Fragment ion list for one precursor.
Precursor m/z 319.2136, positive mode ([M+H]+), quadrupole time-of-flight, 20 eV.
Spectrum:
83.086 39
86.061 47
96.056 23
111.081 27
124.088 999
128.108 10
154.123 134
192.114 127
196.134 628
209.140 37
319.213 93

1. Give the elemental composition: C17H26N4O2
2. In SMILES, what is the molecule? CC(CC(=O)N1CCCn2nccc21)NC(=O)C1CCCCC1
3. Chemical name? N-(4-oxo-4-{4H,5H,6H,7H-pyrazolo[1,5-a]pyrimidin-4-yl}butan-2-yl)cyclohexanecarboxamide
